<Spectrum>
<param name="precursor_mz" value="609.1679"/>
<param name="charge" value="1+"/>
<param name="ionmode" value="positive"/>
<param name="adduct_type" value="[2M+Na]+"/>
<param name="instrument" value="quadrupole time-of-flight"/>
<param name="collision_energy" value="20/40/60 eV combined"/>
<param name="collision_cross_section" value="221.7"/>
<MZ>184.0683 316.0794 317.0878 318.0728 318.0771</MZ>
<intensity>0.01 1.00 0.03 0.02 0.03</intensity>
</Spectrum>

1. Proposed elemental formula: C12H17F2NO3S
2. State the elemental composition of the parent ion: C24H34F4N2NaO6S2+
3. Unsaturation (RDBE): 4
